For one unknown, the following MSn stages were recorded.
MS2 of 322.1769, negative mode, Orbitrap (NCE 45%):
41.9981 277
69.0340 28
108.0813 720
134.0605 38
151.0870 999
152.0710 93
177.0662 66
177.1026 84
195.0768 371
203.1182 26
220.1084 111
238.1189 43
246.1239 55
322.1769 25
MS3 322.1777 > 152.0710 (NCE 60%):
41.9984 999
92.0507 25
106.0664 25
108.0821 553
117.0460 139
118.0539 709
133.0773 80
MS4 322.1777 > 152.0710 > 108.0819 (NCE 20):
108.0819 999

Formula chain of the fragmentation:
C16H24N3O4- -(C8H14N2O2)-> C8H10NO2- -(CO2)-> C7H10N-
- which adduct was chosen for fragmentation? [M-H]-
- Identify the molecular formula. C16H25N3O4
- Structure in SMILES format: c1(C(N)=O)c(C)[nH]c(C(=O)N2CCOCC2CCOC)c1CC
